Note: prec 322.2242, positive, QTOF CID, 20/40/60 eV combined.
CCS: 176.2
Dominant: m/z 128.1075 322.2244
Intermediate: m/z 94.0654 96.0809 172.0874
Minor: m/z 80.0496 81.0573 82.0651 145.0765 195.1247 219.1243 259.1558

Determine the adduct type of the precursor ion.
[M+H]+
Based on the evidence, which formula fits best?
C16H27N5O2
Annotated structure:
COC1CC(CN(C)c2cc(N3CCOCC3)ncn2)N(C)C1
